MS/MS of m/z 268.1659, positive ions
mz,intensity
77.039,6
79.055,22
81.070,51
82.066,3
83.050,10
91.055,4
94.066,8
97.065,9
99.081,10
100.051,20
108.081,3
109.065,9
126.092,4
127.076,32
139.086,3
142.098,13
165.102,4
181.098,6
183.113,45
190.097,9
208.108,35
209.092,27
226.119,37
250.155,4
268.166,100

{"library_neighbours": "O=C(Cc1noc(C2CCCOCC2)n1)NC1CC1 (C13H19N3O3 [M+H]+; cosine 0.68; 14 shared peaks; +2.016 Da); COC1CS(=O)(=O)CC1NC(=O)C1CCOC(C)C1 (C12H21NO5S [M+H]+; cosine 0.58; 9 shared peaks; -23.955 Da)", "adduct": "[M+H]+", "formula": "C13H21N3O3", "rdbe": "5", "smiles": "CC(C)NC(=O)Cc1noc(C2CCCOCC2)n1", "instrument": "Bruker timsTOF Pro 2", "collision_energy": "20/40/60 eV combined", "ccs": "163.9"}
